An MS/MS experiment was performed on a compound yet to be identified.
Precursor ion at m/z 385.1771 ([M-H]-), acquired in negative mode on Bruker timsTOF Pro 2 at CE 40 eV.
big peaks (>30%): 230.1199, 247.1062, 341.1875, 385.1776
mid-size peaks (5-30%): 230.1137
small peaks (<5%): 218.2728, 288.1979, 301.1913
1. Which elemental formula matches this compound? C21H26N2O5
2. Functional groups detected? carboxylic acid, amide, benzene ring, piperidine
3. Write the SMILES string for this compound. c1cc(C(=O)N2CCC(C(=O)O)CC2)ccc1NC(=O)C1CC12CCOCC2
